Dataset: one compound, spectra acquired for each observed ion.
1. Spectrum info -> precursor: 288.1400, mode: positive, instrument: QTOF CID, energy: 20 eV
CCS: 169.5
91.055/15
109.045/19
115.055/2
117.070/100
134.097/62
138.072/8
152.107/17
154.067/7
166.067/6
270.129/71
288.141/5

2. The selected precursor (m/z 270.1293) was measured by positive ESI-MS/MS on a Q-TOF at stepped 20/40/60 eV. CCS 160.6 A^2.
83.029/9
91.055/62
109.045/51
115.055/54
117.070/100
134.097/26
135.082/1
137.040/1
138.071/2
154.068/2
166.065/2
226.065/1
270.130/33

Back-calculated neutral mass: 287.1327 from 288.1400 as [M+H]+, 287.1326 from 270.1293 as [M+H-H2O]+.
Question: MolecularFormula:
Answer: C17H18FNO2
Question: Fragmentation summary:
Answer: from the [M+H-H2O]+ precursor, 117.070 C9H9+, 109.045 C7H6F+, 91.055 C7H7+
Question: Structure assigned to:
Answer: 2-(4-fluorophenyl)-N-(2-hydroxy-3-phenylpropyl)acetamide
Question: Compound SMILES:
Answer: O=C(Cc1ccc(F)cc1)NCC(O)Cc1ccccc1
